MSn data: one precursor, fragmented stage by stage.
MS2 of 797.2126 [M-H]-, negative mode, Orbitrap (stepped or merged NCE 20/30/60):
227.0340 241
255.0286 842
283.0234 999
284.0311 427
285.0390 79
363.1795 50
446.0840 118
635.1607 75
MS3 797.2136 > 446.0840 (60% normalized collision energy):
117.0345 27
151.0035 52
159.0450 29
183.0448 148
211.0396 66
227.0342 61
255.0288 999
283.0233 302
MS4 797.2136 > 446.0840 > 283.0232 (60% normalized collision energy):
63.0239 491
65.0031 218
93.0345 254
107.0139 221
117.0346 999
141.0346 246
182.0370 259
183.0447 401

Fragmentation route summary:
C35H41O21- -(C14H23O10)-> C21H18O11- -(C6H11O5)-> C15H7O6-
Question: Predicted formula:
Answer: C35H42O21
Question: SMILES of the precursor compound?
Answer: CC(=O)OCC1OC(Oc2c(-c3ccc(O)cc3)oc3cc(OC4OC(CO)C(O)C(O)C4O)cc(O)c3c2=O)C(OC2OC(C)C(O)C(O)C2O)C(O)C1O
